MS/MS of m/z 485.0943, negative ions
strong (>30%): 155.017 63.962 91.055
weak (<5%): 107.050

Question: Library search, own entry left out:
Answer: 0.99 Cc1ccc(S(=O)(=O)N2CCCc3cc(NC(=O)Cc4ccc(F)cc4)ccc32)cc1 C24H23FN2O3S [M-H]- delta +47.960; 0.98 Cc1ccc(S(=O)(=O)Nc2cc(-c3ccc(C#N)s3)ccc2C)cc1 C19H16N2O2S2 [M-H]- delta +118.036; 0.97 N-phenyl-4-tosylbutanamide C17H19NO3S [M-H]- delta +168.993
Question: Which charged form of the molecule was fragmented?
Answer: [M-H]-
Question: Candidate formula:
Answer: C24H23ClN2O5S
Question: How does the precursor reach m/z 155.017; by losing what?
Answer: C17H15ClN2O3
Question: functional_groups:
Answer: amide, sulfonamide, benzene ring, aryl chloride
Question: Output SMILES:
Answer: Cc1ccc(S(=O)(=O)N(CC(=O)Nc2ccc3c(c2)OCCO3)Cc2ccc(Cl)cc2)cc1
Question: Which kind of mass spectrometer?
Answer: Orbitrap ID-X, MSn scans merged into one pseudo-MS2
Question: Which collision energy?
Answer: stepped or merged NCE 15/20/40/60
